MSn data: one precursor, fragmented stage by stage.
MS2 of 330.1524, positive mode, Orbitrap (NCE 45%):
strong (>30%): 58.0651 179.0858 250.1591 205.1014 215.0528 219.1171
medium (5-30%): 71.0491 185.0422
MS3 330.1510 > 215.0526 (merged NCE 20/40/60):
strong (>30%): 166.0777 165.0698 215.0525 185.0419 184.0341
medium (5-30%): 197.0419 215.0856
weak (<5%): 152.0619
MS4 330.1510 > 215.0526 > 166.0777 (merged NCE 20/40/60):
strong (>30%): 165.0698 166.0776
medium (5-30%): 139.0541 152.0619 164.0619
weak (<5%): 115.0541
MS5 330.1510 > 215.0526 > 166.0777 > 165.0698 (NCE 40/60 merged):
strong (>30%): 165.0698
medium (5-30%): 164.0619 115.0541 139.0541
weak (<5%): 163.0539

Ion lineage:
C19H24NO2S+ -(C6H13NO)-> C13H11OS+ -(HOS)-> C13H10+ -(H)-> C13H9+
Question: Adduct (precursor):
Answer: [M+H]+
Question: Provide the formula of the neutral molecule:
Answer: C19H23NO2S
Question: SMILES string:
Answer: CN(C)CCCC1c2ccccc2-c2ccccc2CS1(=O)=O
Question: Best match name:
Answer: 3-(6,6-dioxido-5,7-dihydrodibenzo[c,e]thiepin-5-yl)-N,N-dimethyl-1-propanamine
